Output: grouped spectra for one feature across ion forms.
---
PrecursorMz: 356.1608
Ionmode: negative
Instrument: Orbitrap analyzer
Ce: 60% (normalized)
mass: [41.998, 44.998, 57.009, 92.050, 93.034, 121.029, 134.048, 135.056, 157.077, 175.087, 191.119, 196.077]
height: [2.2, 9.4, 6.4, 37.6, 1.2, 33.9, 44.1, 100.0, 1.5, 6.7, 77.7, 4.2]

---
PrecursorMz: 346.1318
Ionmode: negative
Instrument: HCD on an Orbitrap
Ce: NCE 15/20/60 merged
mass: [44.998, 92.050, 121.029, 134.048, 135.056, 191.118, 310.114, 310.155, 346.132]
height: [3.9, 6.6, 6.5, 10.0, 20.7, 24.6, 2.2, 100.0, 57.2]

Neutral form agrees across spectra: 311.1626 from 356.1608 as [M+HCOO]-; 311.1624 from 346.1318 as [M+Cl]-.
1. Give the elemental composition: C18H21N3O2
2. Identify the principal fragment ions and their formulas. from the [M+Cl]- precursor, 310.155 C18H20N3O2-, 191.118 C11H15N2O-, 135.056 C7H7N2O-, 92.050 C6H6N-
3. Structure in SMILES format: CC(C)(C)N(NC(=O)Nc1ccccc1)C(=O)c1ccccc1
